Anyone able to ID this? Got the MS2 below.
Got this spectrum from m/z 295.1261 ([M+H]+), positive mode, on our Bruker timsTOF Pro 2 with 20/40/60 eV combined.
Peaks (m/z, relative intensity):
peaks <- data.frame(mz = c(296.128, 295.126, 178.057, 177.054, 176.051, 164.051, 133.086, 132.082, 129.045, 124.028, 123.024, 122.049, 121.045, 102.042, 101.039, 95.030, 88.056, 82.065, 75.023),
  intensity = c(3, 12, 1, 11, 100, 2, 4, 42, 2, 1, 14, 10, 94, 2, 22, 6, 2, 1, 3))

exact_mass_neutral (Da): 294.1180
Ion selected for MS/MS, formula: C15H17F2N2O2+
Fragment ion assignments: 132.082 C6H11FNO+; 95.030 C6H4F+
What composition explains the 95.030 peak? C6H4F+
The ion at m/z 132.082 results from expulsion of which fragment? C9H6FNO
Give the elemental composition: C15H16F2N2O2
Sum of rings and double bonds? 8
Detected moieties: alcohol; tertiary amine; benzene ring; pyrrolidine; aryl fluoride
Q: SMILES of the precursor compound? OCC1CC(F)CN1Cc1ncc(-c2ccc(F)cc2)o1
